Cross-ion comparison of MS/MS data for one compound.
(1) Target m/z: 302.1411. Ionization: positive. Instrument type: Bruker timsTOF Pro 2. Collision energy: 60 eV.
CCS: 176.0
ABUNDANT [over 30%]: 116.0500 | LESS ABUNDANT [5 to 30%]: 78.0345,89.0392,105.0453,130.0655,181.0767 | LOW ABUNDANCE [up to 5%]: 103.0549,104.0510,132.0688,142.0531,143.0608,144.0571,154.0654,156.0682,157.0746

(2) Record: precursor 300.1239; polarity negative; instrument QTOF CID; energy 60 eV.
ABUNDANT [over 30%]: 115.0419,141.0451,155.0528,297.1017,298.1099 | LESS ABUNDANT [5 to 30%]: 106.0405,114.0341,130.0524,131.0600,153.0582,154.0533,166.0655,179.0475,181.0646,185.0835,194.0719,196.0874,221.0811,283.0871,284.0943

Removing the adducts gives 301.1338 from 302.1411 as [M+H]+; 301.1312 from 300.1239 as [M-H]-.
- Which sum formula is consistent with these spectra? C18H15N5
- Assign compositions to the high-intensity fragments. from the [M+H]+ precursor, 116.0500 C8H6N+; 78.0345 C5H4N+
- Assigned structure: Cc1cc(Nc2ccc3[nH]ccc3c2)nc(-c2ccccn2)n1
